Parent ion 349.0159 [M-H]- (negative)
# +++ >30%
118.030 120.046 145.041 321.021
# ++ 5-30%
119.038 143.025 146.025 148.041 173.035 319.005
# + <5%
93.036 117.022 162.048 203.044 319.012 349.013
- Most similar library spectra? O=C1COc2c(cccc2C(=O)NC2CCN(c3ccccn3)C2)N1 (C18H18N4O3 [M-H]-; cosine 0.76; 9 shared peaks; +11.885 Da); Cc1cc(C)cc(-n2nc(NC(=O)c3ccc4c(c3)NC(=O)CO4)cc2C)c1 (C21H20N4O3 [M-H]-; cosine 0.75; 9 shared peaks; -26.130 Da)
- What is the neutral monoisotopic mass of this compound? 350.0225
- Determine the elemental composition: C16H12Cl2N2O3
- Assign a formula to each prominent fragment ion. 321.021 C15H11Cl2N2O2-, 319.005 C15H9Cl2N2O2-, 148.041 C8H6NO2-, 146.025 C8H4NO2-, 145.041 C8H5N2O-, 143.025 C8H3N2O-, 120.046 C7H6NO-, 118.030 C7H4NO-
- Candidate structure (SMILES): O=C1COc2ccc(C(=O)NCc3ccc(Cl)cc3Cl)cc2N1
- Which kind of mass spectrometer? Bruker timsTOF Pro 2
- Collision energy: 40 eV
- Collision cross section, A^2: 187.2
